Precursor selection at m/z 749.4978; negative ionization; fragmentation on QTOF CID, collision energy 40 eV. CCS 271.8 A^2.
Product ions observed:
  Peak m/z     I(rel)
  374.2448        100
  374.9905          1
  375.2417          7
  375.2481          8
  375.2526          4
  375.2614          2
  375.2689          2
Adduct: [2M-H]-
Formula: C21H33N3O3
Rdbe: 7
